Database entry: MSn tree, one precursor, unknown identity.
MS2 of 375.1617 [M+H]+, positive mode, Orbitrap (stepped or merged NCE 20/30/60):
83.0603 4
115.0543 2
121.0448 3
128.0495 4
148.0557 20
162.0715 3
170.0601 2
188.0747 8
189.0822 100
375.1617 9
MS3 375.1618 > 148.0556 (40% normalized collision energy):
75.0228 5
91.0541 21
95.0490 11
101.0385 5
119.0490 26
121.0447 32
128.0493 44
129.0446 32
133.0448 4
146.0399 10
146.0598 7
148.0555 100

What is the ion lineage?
C22H20FN4O+ -(C13H13N3O)-> C9H7FN+
1. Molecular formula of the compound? C22H19FN4O
2. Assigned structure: C(NC(=O)C1CC1c1ccc(C#N)cc1)(c1ccccc1F)c1nccn1C
